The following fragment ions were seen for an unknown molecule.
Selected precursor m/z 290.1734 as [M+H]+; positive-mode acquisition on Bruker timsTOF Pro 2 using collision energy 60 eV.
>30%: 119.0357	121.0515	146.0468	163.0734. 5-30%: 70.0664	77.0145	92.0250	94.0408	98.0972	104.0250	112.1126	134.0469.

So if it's [M+H]+, the molecule itself is 290.1734 - 1.0073 = 289.1661 Da.
For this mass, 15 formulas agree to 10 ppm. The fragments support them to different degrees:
C10H20FN7O2 -0.4 ppm, 90%
C15H22F3NO +2.7 ppm, 45%
C13H19N7O +3.5 ppm, 100%
C17H23NO3 -5.8 ppm, 63%
Consensus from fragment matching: C13H19N7O (+3.5 ppm error, RDBE 8).
Breaking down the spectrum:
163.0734 C6H7N6+, loss of C7H13NO
146.0468 C6H4N5+, loss of C7H16N2O
134.0469 C5H4N5+, loss of C8H16N2O
119.0357 C5H3N4+, loss of C8H17N3O
112.1126 C7H14N+, loss of C6H6N6O
98.0972 C6H12N+, loss of C7H8N6O
70.0664 C4H8N+, loss of C9H12N6O
Pretty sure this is CC1CCN(C(=O)Cn2cnc3c(N)nc(N)nc32)CC1 - formula checks out as C13H19N7O.
